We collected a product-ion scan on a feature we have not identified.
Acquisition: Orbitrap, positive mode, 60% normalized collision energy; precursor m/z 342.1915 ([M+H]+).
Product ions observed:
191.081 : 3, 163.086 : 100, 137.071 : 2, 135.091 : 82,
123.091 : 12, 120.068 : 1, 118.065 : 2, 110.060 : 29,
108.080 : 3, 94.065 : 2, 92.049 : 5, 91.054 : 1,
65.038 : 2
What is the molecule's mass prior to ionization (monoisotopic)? 341.1852. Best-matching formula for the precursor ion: C18H24N5O2+. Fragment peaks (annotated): 163.086 C9H11N2O+; 135.091 C8H11N2+; 123.091 C7H11N2+; 92.049 C6H6N+. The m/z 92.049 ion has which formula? C6H6N+. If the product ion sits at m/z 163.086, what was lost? C9H13N3O. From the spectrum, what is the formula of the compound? C18H23N5O2. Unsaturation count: 10. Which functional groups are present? amide; aniline nitrogen; pyridine. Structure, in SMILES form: CC(C(=O)NCc1cccnc1N(C)C)n1nc2c(cc1=O)CCC2.
